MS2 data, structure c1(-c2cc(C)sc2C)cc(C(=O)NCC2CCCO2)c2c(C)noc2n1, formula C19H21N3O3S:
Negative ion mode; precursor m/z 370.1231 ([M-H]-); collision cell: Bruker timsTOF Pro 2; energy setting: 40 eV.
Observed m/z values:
[65.004,3],
[168.046,5],
[169.053,12],
[174.039,9],
[175.022,9],
[182.062,2],
[202.034,100],
[209.071,7],
[216.050,70],
[228.036,10],
[243.061,10]
